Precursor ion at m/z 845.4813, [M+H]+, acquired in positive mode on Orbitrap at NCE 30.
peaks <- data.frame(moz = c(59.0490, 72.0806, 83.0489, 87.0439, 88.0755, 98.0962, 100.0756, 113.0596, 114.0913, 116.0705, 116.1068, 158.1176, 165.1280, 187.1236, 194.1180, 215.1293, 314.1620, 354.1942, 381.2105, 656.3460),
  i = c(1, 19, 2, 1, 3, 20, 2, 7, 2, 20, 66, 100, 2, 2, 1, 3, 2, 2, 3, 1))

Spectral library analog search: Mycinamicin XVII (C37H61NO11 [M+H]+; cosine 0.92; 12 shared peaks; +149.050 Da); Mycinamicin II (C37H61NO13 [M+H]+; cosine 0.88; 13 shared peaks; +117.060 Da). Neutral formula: C43H65FN6O10. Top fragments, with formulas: 158.1176 C8H16NO2+; 116.1068 C6H14NO+; 116.0705 C5H10NO2+; 98.0962 C6H12N+; 72.0806 C4H10N+. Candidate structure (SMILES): CCC1OC(=O)C(C)(F)C(=O)C(C)C(OC2OC(C)CC(N(C)C)C2O)C(C)(OC)CC(C)C(=O)C(C)C2N(CCCCn3cc(-c4cccc(N)c4)nn3)C(=O)OC12C. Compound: Solithromycin.
